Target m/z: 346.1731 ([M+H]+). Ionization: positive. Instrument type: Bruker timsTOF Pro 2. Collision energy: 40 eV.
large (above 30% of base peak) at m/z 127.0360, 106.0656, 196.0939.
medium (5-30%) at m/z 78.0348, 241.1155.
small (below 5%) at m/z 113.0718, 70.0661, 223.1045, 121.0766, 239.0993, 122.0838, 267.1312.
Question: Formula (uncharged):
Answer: C19H21F2N3O
Question: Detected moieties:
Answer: lactam, secondary amine, benzene ring, pyridine, aryl fluoride
Question: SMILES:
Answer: CC(NC1CCCN(Cc2ccc(F)cc2F)C1=O)c1ccccn1
